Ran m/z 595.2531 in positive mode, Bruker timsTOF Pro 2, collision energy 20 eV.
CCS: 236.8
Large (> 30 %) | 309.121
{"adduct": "[2M+Na]+", "formula": "C16H18N2O3", "precursor_ion": "C32H36N4NaO6+", "fragments": "309.121 C16H18N2NaO3+"}
